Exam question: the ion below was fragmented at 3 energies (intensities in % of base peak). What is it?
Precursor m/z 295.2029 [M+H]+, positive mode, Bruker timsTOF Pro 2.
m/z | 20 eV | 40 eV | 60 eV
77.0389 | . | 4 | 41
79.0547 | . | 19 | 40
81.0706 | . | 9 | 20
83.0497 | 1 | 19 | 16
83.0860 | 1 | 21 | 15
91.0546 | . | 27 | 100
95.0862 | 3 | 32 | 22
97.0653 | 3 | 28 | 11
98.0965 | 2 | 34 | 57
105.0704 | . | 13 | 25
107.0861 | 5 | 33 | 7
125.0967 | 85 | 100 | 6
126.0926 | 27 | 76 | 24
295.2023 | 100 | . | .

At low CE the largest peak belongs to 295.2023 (C16H27N2O3+); by high CE, 91.0546 (C7H7+) is largest.
FORMULA	C16H26N2O3
SMILES	CCC1CCCN1C(=O)C(=O)NC1C2CCOC2C1(C)C
